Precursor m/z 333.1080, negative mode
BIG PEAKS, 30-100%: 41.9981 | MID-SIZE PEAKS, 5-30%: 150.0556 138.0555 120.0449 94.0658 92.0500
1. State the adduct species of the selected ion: [M-H]-
2. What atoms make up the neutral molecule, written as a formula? C16H18N2O6
3. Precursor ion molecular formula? C16H17N2O6-
4. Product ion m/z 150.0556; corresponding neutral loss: C8H9NO4
5. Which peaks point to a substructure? 41.9981 = cyanate
6. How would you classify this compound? Amino acids, peptides, and analogues
7. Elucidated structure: COc1cccc(C(=O)NC2CC(N)(C(=O)O)C3C(C(=O)O)C23)c1
8. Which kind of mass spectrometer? Orbitrap ID-X
9. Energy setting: 60% (normalized)
